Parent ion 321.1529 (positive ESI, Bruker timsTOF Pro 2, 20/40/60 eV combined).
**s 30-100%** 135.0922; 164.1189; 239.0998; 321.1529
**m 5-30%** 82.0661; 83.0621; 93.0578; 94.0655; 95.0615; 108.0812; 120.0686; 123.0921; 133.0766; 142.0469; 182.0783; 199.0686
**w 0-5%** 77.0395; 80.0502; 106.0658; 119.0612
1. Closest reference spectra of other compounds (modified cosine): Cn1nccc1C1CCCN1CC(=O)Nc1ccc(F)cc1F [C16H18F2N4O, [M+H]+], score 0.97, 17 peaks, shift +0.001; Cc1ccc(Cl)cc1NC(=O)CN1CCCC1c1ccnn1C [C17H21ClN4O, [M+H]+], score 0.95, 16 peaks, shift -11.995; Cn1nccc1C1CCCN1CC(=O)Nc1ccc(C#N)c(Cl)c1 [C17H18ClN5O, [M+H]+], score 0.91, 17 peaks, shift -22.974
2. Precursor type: [M+H]+
3. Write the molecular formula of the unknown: C16H18F2N4O
4. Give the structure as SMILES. C1CCN(CC(=O)Nc2ccc(F)c(F)c2)C1c1ccnn1C
